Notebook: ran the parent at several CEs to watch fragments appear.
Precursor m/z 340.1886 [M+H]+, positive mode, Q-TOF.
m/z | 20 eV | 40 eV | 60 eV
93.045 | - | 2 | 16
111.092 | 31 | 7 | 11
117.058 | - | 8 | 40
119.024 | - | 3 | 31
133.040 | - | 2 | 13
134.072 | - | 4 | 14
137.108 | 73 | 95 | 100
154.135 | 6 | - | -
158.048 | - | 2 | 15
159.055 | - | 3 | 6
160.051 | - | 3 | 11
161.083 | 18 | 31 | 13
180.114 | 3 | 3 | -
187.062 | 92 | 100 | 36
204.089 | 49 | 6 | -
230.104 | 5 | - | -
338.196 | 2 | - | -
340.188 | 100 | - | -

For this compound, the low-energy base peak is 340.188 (C17H22N7O+) and the high-energy base peak is 137.108 (C8H13N2+).
Top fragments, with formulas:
204.089 C9H10N5O+, 187.062 C9H7N4O+, 161.083 C8H9N4+, 160.051 C8H6N3O+, 137.108 C8H13N2+, 134.072 C7H8N3+, 119.024 C6H3N2O+, 111.092 C6H11N2+
Chemical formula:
C17H21N7O
Write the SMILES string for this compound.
Cc1nn(C)c(C)c1C(C)NC(=O)Nc1ccc(-n2cccn2)nc1
